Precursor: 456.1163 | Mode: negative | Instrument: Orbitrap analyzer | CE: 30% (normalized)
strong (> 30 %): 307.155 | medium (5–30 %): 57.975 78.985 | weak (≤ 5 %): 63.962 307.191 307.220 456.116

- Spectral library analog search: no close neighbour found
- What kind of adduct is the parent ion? [M-H]-
- Give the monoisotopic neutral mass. 457.1242
- Formulas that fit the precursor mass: C21H23N5O3S2 (-1.4 ppm), C16H28Cl2F3NO6 (-2.2 ppm), C12H24Cl2F3N7O4 (+3.7 ppm); 147 CHNOPSFCl formulas within 5 ppm
- Based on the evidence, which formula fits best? C21H23N5O3S2
- Inferred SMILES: O=C(c1ccc(NC2=NC3CS(=O)(=O)CC3S2)cc1)N1CCN(c2ccccn2)CC1
